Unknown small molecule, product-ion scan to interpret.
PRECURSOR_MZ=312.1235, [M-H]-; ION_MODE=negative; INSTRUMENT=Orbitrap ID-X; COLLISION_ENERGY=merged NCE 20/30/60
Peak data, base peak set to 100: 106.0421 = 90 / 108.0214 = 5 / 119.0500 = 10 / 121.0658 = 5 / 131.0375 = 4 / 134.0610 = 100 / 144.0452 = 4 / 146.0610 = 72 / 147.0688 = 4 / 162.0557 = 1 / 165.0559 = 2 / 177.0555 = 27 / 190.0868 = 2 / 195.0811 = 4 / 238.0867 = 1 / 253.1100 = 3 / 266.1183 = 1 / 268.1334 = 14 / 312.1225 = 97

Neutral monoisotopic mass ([M-H]-): 312.1235 + 1.0073 = 313.1308 Da
The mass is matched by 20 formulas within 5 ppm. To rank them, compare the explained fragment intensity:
C13H20ClN5O2 +0.7 ppm, 100%
C12H20N5O3P +1.3 ppm, 100%
C18H19NO4 -2.0 ppm, 100%
C11H16FN7O3 +2.9 ppm, 100%
Candidate C18H19NO4 preferred (-2.0 ppm, RDBE 10); candidates such as C13H20ClN5O2 achieve the same coverage only with more heteroatom kinds.
Consistent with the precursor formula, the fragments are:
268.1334 C17H18NO2-, loss of carbon dioxide (CO2)
177.0555 C10H9O3-, loss of C8H9NO
146.0610 C9H8NO-, loss of C9H10O3
134.0610 C8H8NO-, loss of C10H10O3
121.0658 C8H9O-, loss of C10H9NO3
119.0500 C8H7O-, loss of C10H11NO3
106.0421 C7H6O-, loss of C11H12NO3
Pretty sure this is COc1ccccc1CC(C(=O)O)N(C)C(=O)c1ccccc1 - formula checks out as C18H19NO4.
No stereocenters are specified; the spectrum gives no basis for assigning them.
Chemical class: Amino acids, peptides, and analogues
